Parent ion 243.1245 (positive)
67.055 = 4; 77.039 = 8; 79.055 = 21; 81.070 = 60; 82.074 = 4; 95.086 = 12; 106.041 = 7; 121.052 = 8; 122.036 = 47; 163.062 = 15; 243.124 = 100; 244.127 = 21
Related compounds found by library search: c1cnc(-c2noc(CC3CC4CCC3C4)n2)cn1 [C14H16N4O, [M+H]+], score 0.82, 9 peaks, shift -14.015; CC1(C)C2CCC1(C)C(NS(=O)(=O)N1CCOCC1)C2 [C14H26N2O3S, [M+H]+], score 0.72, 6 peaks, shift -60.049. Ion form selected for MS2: [M+H]+. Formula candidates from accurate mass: C13H14N4O (+1.9 ppm), C10H15FN4O2 (-2.8 ppm), C12H18O5 (+7.4 ppm), C10H20F2O2S (+8.3 ppm); 12 CHNOPSFCl formulas within 10 ppm. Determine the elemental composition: C13H14N4O. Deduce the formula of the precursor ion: C13H15N4O+. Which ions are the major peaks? 163.062 C7H7N4O+, 81.070 C6H9+, 79.055 C6H7+. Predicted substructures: pyrimidine. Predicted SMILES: C1CC2CC2C1Cc1nc(-c2ccncn2)no1. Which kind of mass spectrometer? Bruker timsTOF Pro 2. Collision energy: stepped 20/40/60 eV. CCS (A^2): 159.6.
